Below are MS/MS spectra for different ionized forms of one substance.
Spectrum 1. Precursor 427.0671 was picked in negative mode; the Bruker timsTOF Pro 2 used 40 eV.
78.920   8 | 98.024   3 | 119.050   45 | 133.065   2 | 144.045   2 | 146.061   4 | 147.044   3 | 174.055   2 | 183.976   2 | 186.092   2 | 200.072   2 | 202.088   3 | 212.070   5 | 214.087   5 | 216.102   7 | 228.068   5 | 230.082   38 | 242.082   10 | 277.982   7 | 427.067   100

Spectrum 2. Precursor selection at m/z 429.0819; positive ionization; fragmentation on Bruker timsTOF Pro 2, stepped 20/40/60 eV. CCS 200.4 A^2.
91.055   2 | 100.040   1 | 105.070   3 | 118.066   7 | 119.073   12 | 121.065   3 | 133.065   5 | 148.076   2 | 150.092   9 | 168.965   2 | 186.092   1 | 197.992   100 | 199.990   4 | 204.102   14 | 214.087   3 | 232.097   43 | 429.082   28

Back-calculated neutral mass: 428.0744 from 427.0671 as [M-H]-; 428.0746 from 429.0819 as [M+H]+.
{"formula": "C21H21BrN2O3", "fragments": "from the [M+H]+ precursor, 232.097 C13H14NO3+; 204.102 C12H14NO2+; 197.992 C8H9BrN+; 150.092 C9H12NO+; 119.073 C8H9N+", "smiles": "Cc1cc(N2CC(C(=O)N3CCc4ccc(O)cc4C3)CC2=O)ccc1Br"}
